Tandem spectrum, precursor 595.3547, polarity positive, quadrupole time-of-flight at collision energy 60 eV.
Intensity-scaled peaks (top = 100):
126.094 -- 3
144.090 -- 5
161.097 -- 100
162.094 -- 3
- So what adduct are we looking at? [2M+H]+
- Neutral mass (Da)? 297.1729
- Precursor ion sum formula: C38H47N2O4+
- What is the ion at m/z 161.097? C11H13O+
- Candidate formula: C19H23NO2
- In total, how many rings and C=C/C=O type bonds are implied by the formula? 9
- Functional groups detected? alcohol; secondary amine; benzene ring
- Any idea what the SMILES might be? CC1(C)Cc2cc(CNCc3cccc(CO)c3)ccc2O1
- Name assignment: [3-({[(2,2-dimethyl-2,3-dihydro-1-benzofuran-5-yl)methyl]amino}methyl)phenyl]methanol
